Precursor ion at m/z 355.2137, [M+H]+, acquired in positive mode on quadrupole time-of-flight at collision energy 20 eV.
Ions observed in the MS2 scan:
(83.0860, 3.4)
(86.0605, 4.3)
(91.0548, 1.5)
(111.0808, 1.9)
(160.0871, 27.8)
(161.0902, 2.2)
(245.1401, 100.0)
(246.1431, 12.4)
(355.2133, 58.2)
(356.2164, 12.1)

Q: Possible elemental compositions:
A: C18H31N2O3P (-2.3 ppm), C20H26N4O2 (+2.4 ppm), C12H31ClN8S (-4.7 ppm), C15H27ClN8 (+4.8 ppm), C13H31FN6S2 (+8.1 ppm); 38 CHNOPSFCl formulas within 10 ppm
Q: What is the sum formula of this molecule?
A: C20H26N4O2
Q: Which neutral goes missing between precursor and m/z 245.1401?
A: C7H10O
Q: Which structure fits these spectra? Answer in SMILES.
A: CC1(C)CC(C(=O)N2CCOCC2c2ncnn2Cc2ccccc2)C1
